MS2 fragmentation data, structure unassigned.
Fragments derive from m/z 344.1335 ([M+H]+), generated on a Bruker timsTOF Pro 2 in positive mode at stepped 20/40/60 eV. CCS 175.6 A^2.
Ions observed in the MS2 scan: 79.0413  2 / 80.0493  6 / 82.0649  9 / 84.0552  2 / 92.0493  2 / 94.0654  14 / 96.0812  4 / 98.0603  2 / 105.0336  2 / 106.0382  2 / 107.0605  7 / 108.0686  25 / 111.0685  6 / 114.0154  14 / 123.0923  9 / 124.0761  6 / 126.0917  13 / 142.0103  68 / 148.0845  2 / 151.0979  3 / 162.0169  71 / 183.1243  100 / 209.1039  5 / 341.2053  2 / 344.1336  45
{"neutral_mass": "343.1256", "fragments": "183.1243 C8H15N4O+, 162.0169 C6H3F3NO+, 142.0103 C6H2F2NO+, 114.0154 C5H2F2N+, 94.0654 C6H8N+", "formula": "C14H16F3N5O2", "groups": "amide; methoxy; pyrrolidine; trifluoromethyl", "name": "4-[(3S,4S)-4-methoxy-1-[5-(trifluoromethyl)-1H-pyrrole-3-carbonyl]pyrrolidin-3-yl]-1-methyl-1H-1,2,3-triazole", "smiles": "COC1CN(C(=O)c2c[nH]c(C(F)(F)F)c2)CC1c1cn(C)nn1"}
